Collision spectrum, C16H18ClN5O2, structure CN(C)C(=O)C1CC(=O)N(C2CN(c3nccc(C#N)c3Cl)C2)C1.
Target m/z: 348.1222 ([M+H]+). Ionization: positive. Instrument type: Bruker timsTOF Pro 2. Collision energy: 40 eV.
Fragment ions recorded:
221.059 2
204.032 10 C10H7ClN3+
192.033 100 C9H7ClN3+
185.083 3 C10H9N4+
166.017 22 C7H5ClN3+
164.002 3 C7H3ClN3+
156.057 16
154.086 4 C8H12NO2+
140.071 14 C7H10NO2+
136.990 7 C6H2ClN2+
126.092 2 C7H12NO+
122.060 3 C7H8NO+
112.077 2 C6H10NO+
72.046 6 C3H6NO+
